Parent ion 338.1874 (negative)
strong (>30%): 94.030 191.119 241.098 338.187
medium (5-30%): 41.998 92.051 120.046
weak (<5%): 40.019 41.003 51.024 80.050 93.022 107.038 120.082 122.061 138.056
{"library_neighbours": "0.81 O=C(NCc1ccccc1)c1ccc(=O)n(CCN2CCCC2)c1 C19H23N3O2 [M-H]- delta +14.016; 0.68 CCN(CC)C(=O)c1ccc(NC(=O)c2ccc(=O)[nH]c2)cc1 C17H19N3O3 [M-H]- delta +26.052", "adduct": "[M-H]-", "candidate_formulas": "C20H25N3O2 (0.0 ppm), C11H27FN7O2P (-0.3 ppm), C10H23F2N9O2 (+1.2 ppm), C12H29N5O4S (+1.9 ppm), C18H30NO3P (-4.9 ppm); 14 CHNOPSFCl formulas within 5 ppm", "formula": "C20H25N3O2", "diagnostic_ions": "41.998 = cyanate", "smiles": "CCc1ccc(NC(=O)c2ccc(=O)n(CCN3CCCC3)c2)cc1", "name": "N-(4-ETHYLPHENYL)-6-OXO-1-[2-(PYRROLIDIN-1-YL)ETHYL]-1,6-DIHYDROPYRIDINE-3-CARBOXAMIDE", "instrument": "Orbitrap ID-X, MSn scans merged into one pseudo-MS2", "collision_energy": "stepped or merged NCE 20/40/45/60"}
